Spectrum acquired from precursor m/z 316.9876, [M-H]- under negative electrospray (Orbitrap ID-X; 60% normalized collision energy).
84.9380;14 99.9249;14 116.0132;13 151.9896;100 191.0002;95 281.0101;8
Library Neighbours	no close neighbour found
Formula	C15H8Cl2N2O2
Fragments	281.0101 C15H6ClN2O2-; 151.9896 C7H3ClNO-; 116.0132 C7H2NO-
Groups	benzene ring; aryl chloride
Smiles	c1cc(Cl)cc2nc(Cc3nc4cc(Cl)ccc4o3)oc12
